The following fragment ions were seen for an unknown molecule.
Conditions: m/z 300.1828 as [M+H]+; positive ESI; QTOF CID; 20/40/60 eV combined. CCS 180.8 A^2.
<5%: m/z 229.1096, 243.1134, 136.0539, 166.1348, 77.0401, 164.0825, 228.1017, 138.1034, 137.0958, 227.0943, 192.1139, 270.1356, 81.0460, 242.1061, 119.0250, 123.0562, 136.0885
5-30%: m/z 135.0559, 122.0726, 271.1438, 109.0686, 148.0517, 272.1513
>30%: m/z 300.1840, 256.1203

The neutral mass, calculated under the [M+H]+ assumption, is 300.1828 - 1.0073 = 299.1755 Da.
Formula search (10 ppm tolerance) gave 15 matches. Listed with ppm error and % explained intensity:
C13H22FN5O2 -0.8 ppm, 55%
C8H23ClFN9 +2.1 ppm, 78%
C14H26N3O2P -2.5 ppm, 82%
C16H21N5O +3.1 ppm, 89%
C15H26ClN3O -3.1 ppm, 61%
We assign C16H21N5O, which fits the MS/MS peaks best (+3.1 ppm; RDBE = 9).
Which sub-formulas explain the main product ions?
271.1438 C14H17N5O+, loss of C2H5
256.1203 C13H14N5O+, loss of C3H8
148.0517 C7H6N3O+, loss of C9H16N2
135.0559 C7H7N2O+, loss of C9H15N3
122.0726 C6H8N3+, loss of C10H14N2O
Q: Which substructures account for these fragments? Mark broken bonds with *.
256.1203 *c1cc(C(=O)Nc2ccc(N(CC)CC)nc2)n[nH]1
148.0517 *NC(=O)c1cc(C2CC2)[nH]n1
135.0559 *C(=O)c1cc(C2CC2)[nH]n1
Best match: CCN(CC)c1ccc(NC(=O)c2cc(C3CC3)[nH]n2)cn1 [C16H21N5O]
